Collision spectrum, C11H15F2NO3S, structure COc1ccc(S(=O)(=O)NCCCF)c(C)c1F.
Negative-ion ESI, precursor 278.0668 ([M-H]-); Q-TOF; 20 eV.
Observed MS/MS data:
strong (>30%): 203.0188 [C8H8FO3S-] 258.0610 [C11H13FNO3S-] 278.0675 [C11H14F2NO3S-]
medium (5-30%): 187.9949 [C7H5FO3S-] 216.0131 [C8H7FNO3S-]
weak (<5%): 139.0566 [C8H8FO-] 140.0270 199.0817 244.0450 [C10H11FNO3S-] 263.0433 [C10H11F2NO3S-]
